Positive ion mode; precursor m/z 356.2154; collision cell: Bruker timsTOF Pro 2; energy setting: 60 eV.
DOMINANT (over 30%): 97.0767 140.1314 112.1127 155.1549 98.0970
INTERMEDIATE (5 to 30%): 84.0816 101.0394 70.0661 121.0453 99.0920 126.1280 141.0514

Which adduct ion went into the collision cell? [M+H]+. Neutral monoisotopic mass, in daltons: 355.2071. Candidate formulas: C11H27F2N9S (+0.9 ppm), C18H27F2N3O2 (+2.8 ppm), C10H26FN9O4 (-3.0 ppm), C14H34N3O3PS (+6.4 ppm), C17H35ClFNOS (-8.6 ppm); 33 CHNOPSFCl formulas within 10 ppm. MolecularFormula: C18H27F2N3O2. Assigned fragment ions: 140.1314 C8H16N2+; 112.1127 C7H14N+; 97.0767 C5H9N2+. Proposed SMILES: CC1CN(CC(C)(C)O)CCN1C(=O)NCCc1cc(F)ccc1F.
